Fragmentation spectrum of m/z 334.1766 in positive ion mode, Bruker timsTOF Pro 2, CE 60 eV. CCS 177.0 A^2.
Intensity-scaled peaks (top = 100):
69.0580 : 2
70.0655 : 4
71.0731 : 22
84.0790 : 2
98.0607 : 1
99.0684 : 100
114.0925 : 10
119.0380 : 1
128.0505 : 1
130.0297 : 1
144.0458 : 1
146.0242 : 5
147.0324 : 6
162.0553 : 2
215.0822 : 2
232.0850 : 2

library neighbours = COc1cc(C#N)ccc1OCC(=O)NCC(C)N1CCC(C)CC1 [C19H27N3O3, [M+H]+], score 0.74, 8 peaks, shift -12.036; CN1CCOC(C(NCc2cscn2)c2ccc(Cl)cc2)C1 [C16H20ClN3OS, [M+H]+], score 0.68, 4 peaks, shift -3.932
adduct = [M+H]+
candidate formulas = C17H23N3O4 (+1.4 ppm), C12H23F4N3O3 (+5.3 ppm), C16H26F2NO2P (+7.2 ppm); 31 CHNOPSFCl formulas within 10 ppm
formula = C17H23N3O4
fragments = 147.0324 C8H5NO2+, 146.0242 C8H4NO2+, 114.0925 C6H12NO+, 99.0684 C5H9NO+, 71.0731 C4H9N+, 70.0655 C4H8N+
smiles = COc1cc(C#N)ccc1OCC(=O)N(C)CCN1CCOCC1
